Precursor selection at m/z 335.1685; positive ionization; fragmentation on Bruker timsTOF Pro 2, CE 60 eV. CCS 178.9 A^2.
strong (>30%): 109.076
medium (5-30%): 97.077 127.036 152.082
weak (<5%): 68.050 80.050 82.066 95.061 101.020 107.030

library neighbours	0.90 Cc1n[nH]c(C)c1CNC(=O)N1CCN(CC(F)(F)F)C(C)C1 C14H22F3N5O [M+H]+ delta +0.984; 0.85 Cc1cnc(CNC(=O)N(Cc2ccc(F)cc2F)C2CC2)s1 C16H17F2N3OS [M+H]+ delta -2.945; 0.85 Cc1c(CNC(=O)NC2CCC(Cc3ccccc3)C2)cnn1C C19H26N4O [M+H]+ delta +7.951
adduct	[M+H]+
neutral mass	334.1605
formula	C17H20F2N4O
fragments	152.082 C7H10N3O+, 127.036 C7H5F2+, 109.076 C6H9N2+, 97.077 C5H9N2+, 82.066 C5H8N+
rdbe	9
groups	urea; benzene ring; pyrazole; aryl fluoride
smiles	Cc1c(CNC(=O)N(Cc2ccc(F)cc2F)C2CC2)cnn1C
